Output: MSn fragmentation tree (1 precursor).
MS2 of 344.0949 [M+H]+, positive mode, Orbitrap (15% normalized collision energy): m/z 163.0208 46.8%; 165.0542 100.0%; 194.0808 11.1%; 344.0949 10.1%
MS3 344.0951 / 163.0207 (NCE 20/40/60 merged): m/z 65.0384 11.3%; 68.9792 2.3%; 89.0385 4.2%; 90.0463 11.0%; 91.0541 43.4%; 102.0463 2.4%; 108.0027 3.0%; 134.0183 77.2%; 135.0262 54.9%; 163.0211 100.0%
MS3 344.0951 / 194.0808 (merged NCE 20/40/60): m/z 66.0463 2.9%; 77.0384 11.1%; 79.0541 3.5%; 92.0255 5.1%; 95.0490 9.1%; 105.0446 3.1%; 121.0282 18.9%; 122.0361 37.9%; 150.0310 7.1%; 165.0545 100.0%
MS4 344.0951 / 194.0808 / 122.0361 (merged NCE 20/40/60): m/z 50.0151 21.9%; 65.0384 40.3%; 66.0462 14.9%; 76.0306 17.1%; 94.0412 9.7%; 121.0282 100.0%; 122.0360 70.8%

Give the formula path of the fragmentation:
C18H18NO4S+, minus C9H11NO3 gives C9H7OS+
C18H18NO4S+, minus C8H6OS gives C10H12NO3+, minus C3H6NO gives C7H6O2+
- Suggest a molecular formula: C18H17NO4S
- What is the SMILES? COc1cccc(C(=O)NCc2cc(-c3ccoc3)cs2)c1OC
